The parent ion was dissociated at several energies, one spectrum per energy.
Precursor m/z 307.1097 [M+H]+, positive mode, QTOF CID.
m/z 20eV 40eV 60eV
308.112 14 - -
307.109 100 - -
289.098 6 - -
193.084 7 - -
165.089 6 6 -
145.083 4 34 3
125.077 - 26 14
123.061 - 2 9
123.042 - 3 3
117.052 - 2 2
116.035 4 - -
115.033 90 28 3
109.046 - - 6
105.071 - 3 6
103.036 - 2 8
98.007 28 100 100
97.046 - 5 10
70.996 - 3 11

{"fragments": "145.083 C8H11F2+", "formula": "C13H17F3N2OS", "smiles": "O=C(CC1CCC(C(F)(F)F)CC1)NCc1cscn1", "name": "N-[(1,3-thiazol-4-yl)methyl]-2-[4-(trifluoromethyl)cyclohexyl]acetamide"}
